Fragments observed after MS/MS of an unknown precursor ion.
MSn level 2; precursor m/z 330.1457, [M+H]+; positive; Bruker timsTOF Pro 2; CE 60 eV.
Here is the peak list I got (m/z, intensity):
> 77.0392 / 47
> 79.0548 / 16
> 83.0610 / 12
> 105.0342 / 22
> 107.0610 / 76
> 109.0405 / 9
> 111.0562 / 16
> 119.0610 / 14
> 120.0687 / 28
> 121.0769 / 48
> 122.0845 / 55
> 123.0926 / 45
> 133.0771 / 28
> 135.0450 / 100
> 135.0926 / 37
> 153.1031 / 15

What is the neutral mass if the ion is [M+H]+? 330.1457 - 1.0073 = 329.1384 Da.
10 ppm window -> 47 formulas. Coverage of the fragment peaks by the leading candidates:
C10H19N9O2S +0.6 ppm, 100%
C14H20FN3O5 -0.8 ppm, 100%
C17H19N3O4 +2.6 ppm, 100%
C12H20ClN7O2 +5.2 ppm, 100%
Tie-break: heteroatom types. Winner C17H19N3O4 (+2.6 ppm, RDBE 10); runner-up C10H19N9O2S needs more element kinds.
Peak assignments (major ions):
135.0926 C8H11N2+, loss of C9H9NO4
135.0450 C8H7O2+, loss of C9H13N3O2
123.0926 C7H11N2+, loss of C10H9NO4
122.0845 C7H10N2+, loss of C10H10NO4
121.0769 C7H9N2+, loss of C10H11NO4
107.0610 C6H7N2+, loss of C11H13NO4
77.0392 C6H5+, loss of C11H15N3O4; phenyl
Here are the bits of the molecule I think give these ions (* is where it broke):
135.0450 *Cc1cccc2c1OCO2
Match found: C17H19N3O4 / C(NC(=O)C1CCOC1c1nccn1C)c1cccc2c1OCO2
